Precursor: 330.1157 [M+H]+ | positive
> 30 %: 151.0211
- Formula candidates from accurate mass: C18H19NO3S (-0.4 ppm), C8H15ClF3N9 (-2.1 ppm), C18H17ClFN3 (-3.3 ppm); 28 CHNOPSFCl formulas within 5 ppm
- Give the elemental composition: C18H19NO3S
- Propose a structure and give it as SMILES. CCC1(C)Oc2ccc(NC(=O)c3ccccc3SC)cc2O1
- Instrument: Orbitrap ID-X
- Collision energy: 30% (normalized)
